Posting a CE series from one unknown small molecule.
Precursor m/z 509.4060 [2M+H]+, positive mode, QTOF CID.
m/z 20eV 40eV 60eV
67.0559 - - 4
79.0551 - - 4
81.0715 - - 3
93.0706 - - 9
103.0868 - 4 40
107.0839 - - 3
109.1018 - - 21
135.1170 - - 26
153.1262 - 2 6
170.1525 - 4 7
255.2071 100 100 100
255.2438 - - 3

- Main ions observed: 255.2071 C14H27N2O2+, 135.1170 C10H15+, 109.1018 C8H13+, 103.0868 C4H11N2O+
- What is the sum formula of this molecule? C14H26N2O2
- 2D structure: CC(C)NC(=O)NC1CCC2(CCOCC2)CC1
